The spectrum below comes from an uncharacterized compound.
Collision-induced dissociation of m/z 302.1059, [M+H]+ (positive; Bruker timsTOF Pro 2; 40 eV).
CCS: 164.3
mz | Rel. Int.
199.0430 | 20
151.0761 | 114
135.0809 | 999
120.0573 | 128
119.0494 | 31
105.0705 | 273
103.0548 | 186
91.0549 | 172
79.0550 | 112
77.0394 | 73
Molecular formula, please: C13H19NO5S. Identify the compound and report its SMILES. c1c(C)c(S(=O)(=O)N(C)C(C)C(=O)O)cc(C)c1OC.
